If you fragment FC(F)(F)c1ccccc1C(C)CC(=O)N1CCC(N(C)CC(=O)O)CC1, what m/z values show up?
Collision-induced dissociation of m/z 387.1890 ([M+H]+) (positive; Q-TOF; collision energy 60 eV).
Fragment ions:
LOW ABUNDANCE (up to 5%)	82.065 [C5H8N+],109.045 [C7H6F+],128.071 [C6H10NO2+],129.070 [C10H9+],176.087
LESS ABUNDANT (5 to 30%)	127.054 [C10H7+],145.066,147.061 [C10H8F+],148.060,162.071,167.066 [C10H9F2+],173.058 [C9H8F3+]
ABUNDANT (over 30%)	84.081 [C5H10N+],133.045 [C9H6F+],153.052,159.042 [C8H6F3+]
